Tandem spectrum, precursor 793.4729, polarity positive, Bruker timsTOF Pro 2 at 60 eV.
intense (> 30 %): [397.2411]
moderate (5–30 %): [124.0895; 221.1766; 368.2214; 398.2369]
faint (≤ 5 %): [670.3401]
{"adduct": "[2M+H]+", "neutral_mass": "396.2325", "formula": "C23H29FN4O", "groups": "amide; secondary amine; benzene ring; piperidine; imidazole; aryl fluoride", "smiles": "Cn1ccnc1CN(C(=O)C1CC(c2ccc(F)cc2)C1)C1CC12CCNCC2"}
